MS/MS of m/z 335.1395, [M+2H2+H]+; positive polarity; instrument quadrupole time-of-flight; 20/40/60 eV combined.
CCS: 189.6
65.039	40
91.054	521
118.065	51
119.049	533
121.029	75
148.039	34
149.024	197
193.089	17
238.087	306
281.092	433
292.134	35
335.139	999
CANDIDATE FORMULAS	C16H18F3O2P (+3.9 ppm), C15H15ClN6O (+4.0 ppm), C14H16F2N2O5 (-5.5 ppm), C10H15ClF4N6 (+8.0 ppm), C12H21ClF2N2O2S (+8.8 ppm); 75 CHNOPSFCl formulas within 10 ppm
FORMULA	C15H15ClN6O
FRAGMENTS	119.049 C8H7O+; 118.065 C8H8N+; 91.054 C7H7+
SMILES	Cc1ccc(NC(=O)CNc2ncnc3c2cnn3C)c(Cl)c1
NAME	N-(2-chloro-4-methylphenyl)-2-({1-methyl-1H-pyrazolo[3,4-d]pyrimidin-4-yl}amino)acetamide
